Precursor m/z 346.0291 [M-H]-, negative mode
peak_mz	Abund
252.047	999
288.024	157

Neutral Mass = 347.0361
Formula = C17H11ClFNO4
Groups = carboxylic acid; benzene ring; aryl fluoride
Smiles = O=C(O)COc1cccc(C=C(Cl)c2nc3cc(F)ccc3o2)c1
Instrument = Bruker timsTOF Pro 2
Collision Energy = 40 eV
Ccs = 190.5
